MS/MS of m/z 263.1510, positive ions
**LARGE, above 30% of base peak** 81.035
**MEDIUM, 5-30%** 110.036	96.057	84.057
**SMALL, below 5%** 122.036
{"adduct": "[M+H]+", "formula": "C13H18N4O2", "fragments": "122.036 C5H4N3O+; 110.036 C4H4N3O+; 84.057 C3H6N3+; 81.035 C5H5O+", "smiles": "CCC(C)n1nccc1NC(=O)NCc1ccoc1", "instrument": "Bruker timsTOF Pro 2", "collision_energy": "60 eV", "ccs": "159.8"}
